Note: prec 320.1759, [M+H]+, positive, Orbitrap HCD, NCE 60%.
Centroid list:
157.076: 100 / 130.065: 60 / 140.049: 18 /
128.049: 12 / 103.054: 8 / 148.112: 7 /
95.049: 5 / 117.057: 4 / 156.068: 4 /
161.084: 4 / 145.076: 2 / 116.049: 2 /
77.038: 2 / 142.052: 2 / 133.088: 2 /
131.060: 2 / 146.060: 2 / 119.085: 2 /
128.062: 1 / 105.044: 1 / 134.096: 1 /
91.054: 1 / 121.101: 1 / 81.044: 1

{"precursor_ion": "C20H22N3O+", "fragments": "157.076 C10H9N2+; 140.049 C10H6N+; 130.065 C9H8N+; 128.049 C9H6N+; 103.054 C8H7+", "formula": "C20H21N3O", "groups": "amide; benzene ring; pyrazole", "smiles": "Cc1cc(C)c(NC(=O)Cn2ccc(-c3ccccc3)n2)c(C)c1"}
